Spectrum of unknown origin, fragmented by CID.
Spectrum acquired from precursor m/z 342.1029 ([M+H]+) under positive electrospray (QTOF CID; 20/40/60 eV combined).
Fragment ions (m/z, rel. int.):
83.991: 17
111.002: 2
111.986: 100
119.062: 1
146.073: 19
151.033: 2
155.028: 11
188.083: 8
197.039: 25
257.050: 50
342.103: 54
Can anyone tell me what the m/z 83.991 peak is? C3H2NS+. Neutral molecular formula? C16H15N5O2S. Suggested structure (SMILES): O=C(c1ccsn1)N1CCOCC1c1ncnn1-c1ccccc1. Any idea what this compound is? 3-(1-phenyl-1H-1,2,4-triazol-5-yl)-4-(1,2-thiazole-3-carbonyl)morpholine.
